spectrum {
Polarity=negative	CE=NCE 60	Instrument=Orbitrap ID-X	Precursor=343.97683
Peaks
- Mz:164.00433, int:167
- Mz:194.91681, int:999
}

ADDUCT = [M-H]-
FORMULA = C13H10Cl3N3O2
PRECURSOR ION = C13H9Cl3N3O2-
CLASS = Benzenoids > Phenol ethers
SMILES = O=C(COc1c(Cl)cc(Cl)cc1Cl)NN=Cc1ccc[nH]1
